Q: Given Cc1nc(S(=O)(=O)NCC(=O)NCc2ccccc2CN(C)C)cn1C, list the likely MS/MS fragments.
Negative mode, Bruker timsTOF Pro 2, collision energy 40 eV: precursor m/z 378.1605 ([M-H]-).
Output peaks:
<moz>63.9643 95.0612 111.0570 116.0497 150.0666 159.0242 174.0309 174.0362 214.0313</moz>
<intensity>3 21 4 3 13 100 60 59 10</intensity>
<ann>"O2S-" "C5H7N2-" "" "C8H6N-" "" "" "" "" ""</ann>
